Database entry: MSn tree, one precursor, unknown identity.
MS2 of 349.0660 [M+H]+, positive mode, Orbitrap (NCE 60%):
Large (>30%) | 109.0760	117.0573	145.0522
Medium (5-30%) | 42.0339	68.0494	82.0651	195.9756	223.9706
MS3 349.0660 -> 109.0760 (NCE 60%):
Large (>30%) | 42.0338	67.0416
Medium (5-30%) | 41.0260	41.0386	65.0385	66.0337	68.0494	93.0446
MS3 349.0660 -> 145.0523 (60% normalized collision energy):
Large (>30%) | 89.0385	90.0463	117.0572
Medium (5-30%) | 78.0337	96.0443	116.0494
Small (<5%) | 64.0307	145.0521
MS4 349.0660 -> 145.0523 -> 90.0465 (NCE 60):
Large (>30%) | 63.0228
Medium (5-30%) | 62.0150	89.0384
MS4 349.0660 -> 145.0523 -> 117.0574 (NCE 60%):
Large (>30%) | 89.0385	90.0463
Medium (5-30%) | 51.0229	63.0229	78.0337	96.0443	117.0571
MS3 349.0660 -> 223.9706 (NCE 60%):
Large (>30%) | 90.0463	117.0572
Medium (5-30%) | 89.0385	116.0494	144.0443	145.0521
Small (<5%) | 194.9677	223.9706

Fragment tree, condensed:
C15H18BrN4O+ -(C9H9BrN2O)-> C6H9N2+
C15H18BrN4O+ -(C6H11BrN3)-> C9H7NO+ -(C2HNO)-> C7H6+
C15H18BrN4O+ -(C6H11BrN3)-> C9H7NO+ -(CO)-> C8H7N+
C15H18BrN4O+ -(C6H11N3)-> C9H7BrNO+
formula	C15H17BrN4O
smiles	Cn1cc(CCNC(=O)c2cc(Br)cnc2C2CC2)cn1
name	5-bromo-2-cyclopropyl-N-[2-(1-methyl-1H-pyrazol-4-yl)ethyl]pyridine-3-carboxamide
